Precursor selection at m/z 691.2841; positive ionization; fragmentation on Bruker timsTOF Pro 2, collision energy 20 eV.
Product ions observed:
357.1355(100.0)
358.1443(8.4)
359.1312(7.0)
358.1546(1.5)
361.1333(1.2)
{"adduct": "[2M+Na]+", "formula": "C16H22N4O2S", "rdbe": "8"}
